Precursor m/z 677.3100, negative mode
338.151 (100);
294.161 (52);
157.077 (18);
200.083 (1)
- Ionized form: [2M-H]-
- What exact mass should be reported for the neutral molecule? 339.1583
- Which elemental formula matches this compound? C19H21N3O3
- Annotated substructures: carboxylic acid; amide; benzene ring; piperidine; pyrazole
- Propose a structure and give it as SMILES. c1(-n2ccc(C)n2)ccc(C(=O)N2CC3CCC2C(C(=O)O)C3)cc1
- Which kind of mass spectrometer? Bruker timsTOF Pro 2
- Energy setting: 60 eV
- Collision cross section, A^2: 256.3
